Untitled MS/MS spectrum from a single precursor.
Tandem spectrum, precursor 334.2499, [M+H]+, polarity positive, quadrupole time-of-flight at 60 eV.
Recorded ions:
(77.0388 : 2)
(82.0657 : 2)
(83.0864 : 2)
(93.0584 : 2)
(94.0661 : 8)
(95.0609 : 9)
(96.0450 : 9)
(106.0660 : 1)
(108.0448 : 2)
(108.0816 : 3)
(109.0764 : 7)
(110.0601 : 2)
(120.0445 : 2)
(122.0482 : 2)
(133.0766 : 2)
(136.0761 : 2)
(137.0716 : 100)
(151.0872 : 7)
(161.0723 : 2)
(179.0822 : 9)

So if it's [M+H]+, the molecule itself is 334.2499 - 1.0073 = 333.2426 Da.
10 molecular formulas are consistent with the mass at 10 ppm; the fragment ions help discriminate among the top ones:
C12H31N9S +0.9 ppm, 12%
C19H31N3O2 +3.0 ppm, 91%
C14H32ClN7 +5.6 ppm, 60%
C12H28FN9O +7.6 ppm, 19%
Best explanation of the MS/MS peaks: C19H31N3O2 (+3.0 ppm, RDBE 6).
With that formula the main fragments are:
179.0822 C9H11N2O2+, loss of C10H21N
151.0872 C8H11N2O+, loss of C11H21NO
137.0716 C7H9N2O+, loss of C12H23NO
109.0764 C6H9N2+, loss of C13H23NO2
96.0450 C5H6NO+, loss of C14H26N2O
95.0609 C5H7N2+, loss of C14H25NO2
94.0661 C6H8N+, loss of C13H24N2O2
Substructures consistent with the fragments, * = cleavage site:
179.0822 *C(=O)CCc1c(C)nc(=O)[nH]c1C
151.0872 *CCc1c(C)nc(=O)[nH]c1C
137.0716 *Cc1c(C)nc(=O)[nH]c1C
The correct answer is N-(3-cyclohexylbutan-2-yl)-3-(4,6-dimethyl-2-oxo-1,2-dihydropyrimidin-5-yl)propanamide, C19H31N3O2, SMILES C1CCCC(C(C)C(C)NC(=O)CCc2c(C)nc(=O)[nH]c2C)C1.
